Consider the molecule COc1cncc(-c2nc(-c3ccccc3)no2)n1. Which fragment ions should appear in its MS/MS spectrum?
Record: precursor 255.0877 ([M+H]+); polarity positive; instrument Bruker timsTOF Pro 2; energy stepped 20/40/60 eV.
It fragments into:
mass | Relative | Annotation
----- | ----- | -----
77.039 | 71 | C6H5+
79.030 | 53 | C4H3N2+
81.045 | 186 | C4H5N2+
82.029 | 105 | 
95.025 | 90 | C4H3N2O+
109.040 | 999 | C5H5N2O+
110.048 | 479 | C5H6N2O+
134.035 | 47 | 
137.035 | 92 | 
145.040 | 39 | C8H5N2O+
227.093 | 52 | C12H11N4O+
255.088 | 718 | C13H11N4O2+
Ion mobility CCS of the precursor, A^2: 164.1
